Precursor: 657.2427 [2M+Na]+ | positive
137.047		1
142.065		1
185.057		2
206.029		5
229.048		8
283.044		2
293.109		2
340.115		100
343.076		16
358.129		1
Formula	C17H19NO5
Name	1-[2-(6-methoxy-1-benzofuran-3-yl)acetyl]piperidine-2-carboxylic acid
Smiles	COc1ccc2c(CC(=O)N3CCCCC3C(=O)O)coc2c1
Instrument	Bruker timsTOF Pro 2
Collision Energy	stepped 20/40/60 eV
Ccs	286.6
